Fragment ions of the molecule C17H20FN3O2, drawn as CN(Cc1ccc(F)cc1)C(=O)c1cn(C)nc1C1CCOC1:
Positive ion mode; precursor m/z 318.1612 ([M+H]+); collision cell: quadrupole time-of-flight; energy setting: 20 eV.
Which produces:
> 109.046 0.07 = C7H6F+
> 133.077 0.21
> 151.087 0.14
> 179.082 1.00 = C9H11N2O2+
> 208.109 0.03 = C10H14N3O2+
> 318.161 0.37 = C17H21FN3O2+
